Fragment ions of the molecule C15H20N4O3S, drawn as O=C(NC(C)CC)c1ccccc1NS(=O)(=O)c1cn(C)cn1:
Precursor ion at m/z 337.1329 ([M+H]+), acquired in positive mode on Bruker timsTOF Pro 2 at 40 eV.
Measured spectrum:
120.0444 ... 0.17 "C7H6NO+", 131.0605 ... 0.40 "C8H7N2+", 132.0447 ... 0.22, 159.0554 ... 0.37 "C9H7N2O+", 173.0715 ... 0.09 "C10H9N2O+", 199.0748 ... 0.19, 200.0823 ... 1.00, 264.0441 ... 0.10 "C11H10N3O3S+"
